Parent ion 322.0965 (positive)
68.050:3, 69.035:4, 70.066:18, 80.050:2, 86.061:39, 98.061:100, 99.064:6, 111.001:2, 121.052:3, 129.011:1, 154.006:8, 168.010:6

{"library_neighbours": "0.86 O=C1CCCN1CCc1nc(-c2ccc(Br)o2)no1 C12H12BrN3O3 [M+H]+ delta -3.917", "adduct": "[M+H]+", "candidate_formulas": "C15H16ClN3O3 (+3.8 ppm), C12H20Cl2F3NO (+5.7 ppm), C13H12FN5O4 (+5.9 ppm), C8H21FN3O5PS (-9.8 ppm); 64 CHNOPSFCl formulas within 10 ppm", "formula": "C15H16ClN3O3", "smiles": "c1cc(Cl)c(OC)c(-c2noc(CCN3CCCC3=O)n2)c1", "name": "1-{2-[3-(3-chloro-2-methoxyphenyl)-1,2,4-oxadiazol-5-yl]ethyl}pyrrolidin-2-one", "instrument": "Bruker timsTOF Pro 2", "collision_energy": "60 eV", "ccs": "170.5"}
